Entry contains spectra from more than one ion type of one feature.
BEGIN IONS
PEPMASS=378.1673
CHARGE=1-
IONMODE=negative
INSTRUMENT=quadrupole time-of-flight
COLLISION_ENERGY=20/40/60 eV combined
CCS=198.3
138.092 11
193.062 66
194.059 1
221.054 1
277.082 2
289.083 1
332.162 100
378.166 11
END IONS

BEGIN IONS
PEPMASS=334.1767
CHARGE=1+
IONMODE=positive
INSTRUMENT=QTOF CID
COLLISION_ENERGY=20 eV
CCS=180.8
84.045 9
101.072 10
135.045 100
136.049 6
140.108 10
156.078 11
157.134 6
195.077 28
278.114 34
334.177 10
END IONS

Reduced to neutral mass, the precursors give 333.1691 from 378.1673 as [M+HCOO]-, 333.1694 from 334.1767 as [M+H]+.
{"formula": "C17H23N3O4", "fragments": "from the [M+H]+ precursor, 278.114 C13H16N3O4+, 195.077 C9H11N2O3+, 156.078 C6H10N3O2+, 140.108 C8H14NO+, 135.045 C8H7O2+", "smiles": "C(=O)(NCc1ccc2c(c1)OCO2)NC1CC(=O)N(C(C)(C)C)C1"}
